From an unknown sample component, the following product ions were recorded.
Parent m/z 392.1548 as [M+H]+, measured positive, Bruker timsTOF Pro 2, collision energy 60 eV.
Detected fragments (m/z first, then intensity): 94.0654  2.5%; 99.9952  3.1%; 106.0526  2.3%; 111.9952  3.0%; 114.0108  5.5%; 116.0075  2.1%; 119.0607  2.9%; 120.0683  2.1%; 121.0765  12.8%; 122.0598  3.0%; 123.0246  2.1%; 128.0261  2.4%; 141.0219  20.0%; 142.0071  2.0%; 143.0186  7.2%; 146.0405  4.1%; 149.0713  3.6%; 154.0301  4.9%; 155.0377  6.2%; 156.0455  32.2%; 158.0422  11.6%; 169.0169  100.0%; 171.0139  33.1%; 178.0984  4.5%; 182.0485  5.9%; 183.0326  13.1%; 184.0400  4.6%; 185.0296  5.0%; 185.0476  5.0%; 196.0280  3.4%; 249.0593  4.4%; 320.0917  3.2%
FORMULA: C20H23ClFN3O2
SMILES: CN(C)c1ncc(C(=O)N2CC(c3cccc(F)c3)OCC2(C)C)cc1Cl
